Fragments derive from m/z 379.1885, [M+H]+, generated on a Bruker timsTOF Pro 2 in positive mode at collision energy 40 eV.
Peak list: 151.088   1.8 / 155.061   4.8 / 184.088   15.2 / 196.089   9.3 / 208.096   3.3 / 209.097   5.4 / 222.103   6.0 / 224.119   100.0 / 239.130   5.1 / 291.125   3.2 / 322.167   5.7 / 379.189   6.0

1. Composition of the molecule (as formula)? C20H22N6O2
2. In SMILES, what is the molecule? N1(c2cc(=O)n(C)c(=O)n2C)CCC(Nc2ccc(-c3ccncc3)cn2)C1
